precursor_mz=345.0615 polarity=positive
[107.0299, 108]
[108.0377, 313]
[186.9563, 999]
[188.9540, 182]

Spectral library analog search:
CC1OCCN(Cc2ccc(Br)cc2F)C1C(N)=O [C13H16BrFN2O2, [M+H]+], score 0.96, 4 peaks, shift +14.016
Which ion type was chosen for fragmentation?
[M+H]+
Theoretical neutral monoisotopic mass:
344.0536
Which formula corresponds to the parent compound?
C14H18BrFN2O2
Annotated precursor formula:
C14H19BrFN2O2+
Q: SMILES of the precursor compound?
COCC1(C(N)=O)CCCN1Cc1cccc(Br)c1F
Which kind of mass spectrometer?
Bruker timsTOF Pro 2
Energy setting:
60 eV
Collision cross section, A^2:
167.7
